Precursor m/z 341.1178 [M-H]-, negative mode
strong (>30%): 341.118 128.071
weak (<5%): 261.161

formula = C15H22N2O5S
precursor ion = C15H21N2O5S-
smiles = COc1cccc(CCNS(=O)(=O)N2CCC(C(=O)O)CC2)c1
instrument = Orbitrap ID-X
collision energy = NCE 20%
